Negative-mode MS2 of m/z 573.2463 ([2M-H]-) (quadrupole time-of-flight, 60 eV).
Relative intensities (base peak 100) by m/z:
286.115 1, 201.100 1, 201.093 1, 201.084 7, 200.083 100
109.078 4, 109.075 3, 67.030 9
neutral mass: 287.1270
formula: C15H17N3O3
smiles: O=C(Nc1ccc(C)c(C(=O)O)c1)c1cnn(C(C)C)c1
